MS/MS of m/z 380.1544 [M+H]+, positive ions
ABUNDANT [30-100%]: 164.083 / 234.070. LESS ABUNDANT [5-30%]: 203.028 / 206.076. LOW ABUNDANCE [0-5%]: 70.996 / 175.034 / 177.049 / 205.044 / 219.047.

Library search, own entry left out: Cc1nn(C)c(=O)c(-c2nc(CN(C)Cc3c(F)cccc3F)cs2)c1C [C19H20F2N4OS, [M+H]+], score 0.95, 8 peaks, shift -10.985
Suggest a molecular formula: C20H21N5OS
Loss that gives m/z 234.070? C9H10N2
Write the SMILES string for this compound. Cc1nn(C)c(=O)c(-c2nc(CN(C)Cc3ccc(C#N)cc3)cs2)c1C
Which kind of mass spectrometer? Bruker timsTOF Pro 2
Which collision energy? 40 eV
CCS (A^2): 178.1
